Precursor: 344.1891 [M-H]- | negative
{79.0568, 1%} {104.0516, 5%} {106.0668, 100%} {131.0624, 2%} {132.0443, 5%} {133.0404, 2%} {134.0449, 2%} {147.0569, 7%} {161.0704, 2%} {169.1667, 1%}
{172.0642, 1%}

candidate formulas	C18H24FN5O (-0.3 ppm), C21H23N5 (+3.0 ppm), C13H27N7O2S (+4.9 ppm), C17H29ClFN3O (-5.6 ppm); 27 CHNOPSFCl formulas within 10 ppm
formula	C18H24FN5O
smiles	Cn1nccc1CN1CC(F)CC1CNC(=O)c1cc[nH]c1C1CC1
instrument	Bruker timsTOF Pro 2
collision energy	60 eV
ccs	185.1
